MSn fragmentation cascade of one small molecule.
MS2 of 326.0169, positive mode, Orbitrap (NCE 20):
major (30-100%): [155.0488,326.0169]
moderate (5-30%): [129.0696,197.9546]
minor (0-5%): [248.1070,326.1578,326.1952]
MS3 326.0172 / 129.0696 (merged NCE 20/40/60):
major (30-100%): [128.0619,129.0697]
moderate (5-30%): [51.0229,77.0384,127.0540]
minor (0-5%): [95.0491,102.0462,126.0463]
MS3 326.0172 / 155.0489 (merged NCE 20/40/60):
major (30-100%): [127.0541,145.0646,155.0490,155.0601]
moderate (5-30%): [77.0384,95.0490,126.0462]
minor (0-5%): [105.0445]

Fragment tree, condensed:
C17H13BrNO+, minus C7H4BrNO gives C10H9+
C17H13BrNO+, minus C6H6BrN gives C11H7O+
{"adduct": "[M+H]+", "formula": "C17H12BrNO", "smiles": "O=C(Nc1ccccc1Br)c1cccc2ccccc12", "name": "N-(2-bromophenyl)naphthalene-1-carboxamide"}
